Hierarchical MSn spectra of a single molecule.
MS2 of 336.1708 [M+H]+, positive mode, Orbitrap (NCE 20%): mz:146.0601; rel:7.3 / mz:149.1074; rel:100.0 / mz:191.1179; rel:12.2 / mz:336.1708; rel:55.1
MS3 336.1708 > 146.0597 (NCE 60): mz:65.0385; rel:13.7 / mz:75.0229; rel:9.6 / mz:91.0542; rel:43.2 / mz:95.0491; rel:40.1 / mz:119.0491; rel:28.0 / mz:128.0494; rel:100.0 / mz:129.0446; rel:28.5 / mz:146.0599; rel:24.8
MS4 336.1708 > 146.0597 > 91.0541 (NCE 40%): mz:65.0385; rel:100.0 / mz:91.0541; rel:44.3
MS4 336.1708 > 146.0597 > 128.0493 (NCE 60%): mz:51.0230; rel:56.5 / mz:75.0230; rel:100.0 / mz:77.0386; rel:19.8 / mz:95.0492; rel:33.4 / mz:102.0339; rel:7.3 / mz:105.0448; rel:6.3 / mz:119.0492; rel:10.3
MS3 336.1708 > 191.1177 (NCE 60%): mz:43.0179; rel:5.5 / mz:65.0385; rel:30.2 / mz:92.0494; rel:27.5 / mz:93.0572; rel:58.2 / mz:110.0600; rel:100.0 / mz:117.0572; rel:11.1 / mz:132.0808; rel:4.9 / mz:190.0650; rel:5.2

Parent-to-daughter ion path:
C20H22N3O2+ -(C11H14N2O)-> C9H8NO+ -(C2HNO)-> C7H7+
C20H22N3O2+ -(C11H14N2O)-> C9H8NO+ -(H2O)-> C9H6N+
C20H22N3O2+ -(C9H7NO)-> C11H15N2O+
1. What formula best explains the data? C20H21N3O2
2. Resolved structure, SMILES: O=C1CC(CC(=O)N(Cc2ccccn2)C2CC2)c2ccccc2N1
